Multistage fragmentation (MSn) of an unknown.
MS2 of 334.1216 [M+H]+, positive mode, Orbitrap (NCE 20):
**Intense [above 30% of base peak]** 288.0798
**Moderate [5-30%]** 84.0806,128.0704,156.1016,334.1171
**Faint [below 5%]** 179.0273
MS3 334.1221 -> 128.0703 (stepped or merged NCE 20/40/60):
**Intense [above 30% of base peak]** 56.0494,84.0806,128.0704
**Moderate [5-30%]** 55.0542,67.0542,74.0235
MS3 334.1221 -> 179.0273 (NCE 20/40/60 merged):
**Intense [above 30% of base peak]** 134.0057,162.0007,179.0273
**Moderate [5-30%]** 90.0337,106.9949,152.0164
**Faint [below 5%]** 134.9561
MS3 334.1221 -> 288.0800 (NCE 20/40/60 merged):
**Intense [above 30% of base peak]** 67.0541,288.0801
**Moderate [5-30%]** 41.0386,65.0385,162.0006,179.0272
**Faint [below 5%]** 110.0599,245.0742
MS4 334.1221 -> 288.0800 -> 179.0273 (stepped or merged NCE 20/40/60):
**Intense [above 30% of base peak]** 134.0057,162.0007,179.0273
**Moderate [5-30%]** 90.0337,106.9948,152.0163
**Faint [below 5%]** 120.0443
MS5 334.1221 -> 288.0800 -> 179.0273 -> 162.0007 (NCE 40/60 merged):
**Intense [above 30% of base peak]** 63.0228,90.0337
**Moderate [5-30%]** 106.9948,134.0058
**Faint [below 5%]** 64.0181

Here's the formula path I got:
C16H20N3O3S+ -(C10H10N2OS)-> C6H10NO2+
C16H20N3O3S+ -(C8H13NO2)-> C8H7N2OS+
C16H20N3O3S+ -(C2H6O)-> C14H14N3O2S+ -(C6H7NO)-> C8H7N2OS+ -(H3N)-> C8H4NOS+
Question: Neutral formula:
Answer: C16H19N3O3S
Question: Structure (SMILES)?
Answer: C1CN(C(=O)OCC)CCC1n1c(=S)[nH]c2ccccc2c1=O
Question: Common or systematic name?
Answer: ethyl 4-(4-oxo-2-thioxo-1,4-dihydro-3(2H)-quinazolinyl)-1-piperidinecarboxylate
